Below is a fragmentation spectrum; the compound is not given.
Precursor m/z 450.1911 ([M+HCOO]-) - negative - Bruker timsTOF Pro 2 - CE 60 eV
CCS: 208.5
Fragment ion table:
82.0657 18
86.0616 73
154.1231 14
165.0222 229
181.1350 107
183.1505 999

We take [M+HCOO]-, so the intact neutral weighs 450.1911 - 44.9982 = 405.1929 Da.
10 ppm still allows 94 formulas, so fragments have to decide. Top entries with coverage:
C19H28N5O3P -0.2 ppm, 100%
C20H28ClN5O2 -0.6 ppm, 100%
C15H29Cl2N9 +1.5 ppm, 100%
C21H23N7O2 +3.9 ppm, 100%
Coverage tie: C20H28ClN5O2 and C15H29Cl2N9. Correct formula C20H28ClN5O2, mass error -0.6 ppm, RDBE 9.
Fragment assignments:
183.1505 C10H19N2O-, loss of C11H10ClN3O3
181.1350 C10H17N2O-, loss of C11H12ClN3O3
165.0222 C8H6ClN2-, loss of C13H23N3O4
86.0616 C4H8NO-, loss of C17H21ClN4O3
Structure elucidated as CCCC(=O)NCC1CCCN(C(=O)NCc2nc3cccc(Cl)c3n2C)C1; its formula is C20H28ClN5O2.
Configuration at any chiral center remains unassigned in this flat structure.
